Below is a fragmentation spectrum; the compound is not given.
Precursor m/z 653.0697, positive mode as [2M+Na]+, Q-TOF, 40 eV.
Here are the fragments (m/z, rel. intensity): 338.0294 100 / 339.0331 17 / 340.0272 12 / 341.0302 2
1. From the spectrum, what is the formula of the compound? C13H14FNO3S2
2. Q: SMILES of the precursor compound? COc1ccc(F)cc1CS(=O)(=O)Cc1csc(C)n1
3. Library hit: 4-{[(5-fluoro-2-methoxyphenyl)methanesulfonyl]methyl}-2-methyl-1,3-thiazole
